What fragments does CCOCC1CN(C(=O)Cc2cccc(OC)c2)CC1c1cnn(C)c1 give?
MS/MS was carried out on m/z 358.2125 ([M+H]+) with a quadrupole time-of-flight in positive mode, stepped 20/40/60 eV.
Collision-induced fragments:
(77.0396,0.04) <C6H5+>
(91.0548,0.13) <C7H7+>
(94.0658,0.04) <C6H8N+>
(95.0610,0.13) <C5H7N2+>
(109.0771,0.03) <C6H9N2+>
(121.0655,0.47) <C8H9O+>
(121.0774,0.06) <C7H9N2+>
(123.0816,0.04) <C8H11O+>
(133.0764,0.03) <C8H9N2+>
(135.0924,0.23) <C8H11N2+>
(147.0925,0.12) <C9H11N2+>
(164.1192,0.15) <C9H14N3+>
(181.1346,0.30) <C10H17N2O+>
(210.1610,0.52) <C11H20N3O+>
(312.1713,0.06) <C18H22N3O2+>
(358.2136,1.00) <C20H28N3O3+>
